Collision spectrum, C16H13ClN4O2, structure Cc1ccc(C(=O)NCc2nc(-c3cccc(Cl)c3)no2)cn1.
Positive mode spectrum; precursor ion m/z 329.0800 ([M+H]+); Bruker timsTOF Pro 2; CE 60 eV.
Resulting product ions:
Abundant [30-100%]: 92.050 [C6H6N+] 93.057 [C6H7N+] 94.065 [C6H8N+]
Less abundant [5-30%]: 65.039 78.034 [C5H4N+] 119.061 [C7H7N2+] 120.045 [C7H6NO+] 121.076 [C7H9N2+] 122.060 [C7H8NO+] 131.061 [C8H7N2+] 149.072 [C8H9N2O+]
Low abundance [0-5%]: 77.039 [C6H5+] 104.050 [C7H6N+] 106.065 134.048 148.064
Collision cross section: 185.9
